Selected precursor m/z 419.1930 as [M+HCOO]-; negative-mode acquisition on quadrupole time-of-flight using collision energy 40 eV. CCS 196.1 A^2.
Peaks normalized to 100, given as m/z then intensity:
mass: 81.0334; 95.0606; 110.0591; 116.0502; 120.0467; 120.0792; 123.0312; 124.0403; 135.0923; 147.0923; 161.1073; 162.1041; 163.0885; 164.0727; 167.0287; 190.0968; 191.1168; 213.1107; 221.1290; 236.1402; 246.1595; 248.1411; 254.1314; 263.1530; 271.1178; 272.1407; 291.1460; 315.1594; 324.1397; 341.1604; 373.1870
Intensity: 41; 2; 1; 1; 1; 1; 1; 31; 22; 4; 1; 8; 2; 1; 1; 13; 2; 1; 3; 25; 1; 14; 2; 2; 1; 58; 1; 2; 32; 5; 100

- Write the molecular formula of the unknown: C19H26N4O4
- Structural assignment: COCCN1C(=O)CC(CNC(=O)c2cocc2C)C1c1cnn(C)c1C
